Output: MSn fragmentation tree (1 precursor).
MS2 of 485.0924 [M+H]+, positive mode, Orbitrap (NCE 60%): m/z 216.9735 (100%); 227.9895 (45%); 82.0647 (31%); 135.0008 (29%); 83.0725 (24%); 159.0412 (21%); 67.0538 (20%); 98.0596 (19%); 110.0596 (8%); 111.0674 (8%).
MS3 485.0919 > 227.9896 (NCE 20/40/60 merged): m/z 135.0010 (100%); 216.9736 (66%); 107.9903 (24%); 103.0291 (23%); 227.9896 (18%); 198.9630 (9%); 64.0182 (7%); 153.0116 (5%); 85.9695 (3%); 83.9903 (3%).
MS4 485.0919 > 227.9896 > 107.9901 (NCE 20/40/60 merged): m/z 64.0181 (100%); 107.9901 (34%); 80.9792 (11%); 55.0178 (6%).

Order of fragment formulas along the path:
C20H20F3N4O3S2+ -(C13H14F3NO)-> C7H6N3O2S2+ -(C2H4N2O2S)-> C5H2NS+
Formula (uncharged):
C20H19F3N4O3S2
Which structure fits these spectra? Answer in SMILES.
O=C(NCc1cccc(C(F)(F)F)c1)C1CCN(S(=O)(=O)c2cccc3nsnc23)CC1
